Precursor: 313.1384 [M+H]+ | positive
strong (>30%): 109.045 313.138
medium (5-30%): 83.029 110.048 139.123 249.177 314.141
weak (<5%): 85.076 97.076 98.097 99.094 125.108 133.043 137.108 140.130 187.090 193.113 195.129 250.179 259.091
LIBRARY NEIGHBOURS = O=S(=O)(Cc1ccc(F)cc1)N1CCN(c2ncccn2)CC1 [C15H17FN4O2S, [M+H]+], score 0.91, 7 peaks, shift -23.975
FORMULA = C15H21FN2O2S
FRAGMENTS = 139.123 C8H15N2+; 109.045 C7H6F+; 98.097 C6H12N+
DIAGNOSTIC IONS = 109.045 = fluorobenzyl
SMILES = c1ccc(F)c(CS(=O)(=O)N2CCN(CC3CC3)CC2)c1
NAME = 1-(cyclopropylmethyl)-4-[(2-fluorophenyl)methanesulfonyl]piperazine
INSTRUMENT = Bruker timsTOF Pro 2
COLLISION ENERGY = stepped 20/40/60 eV
CCS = 168.4
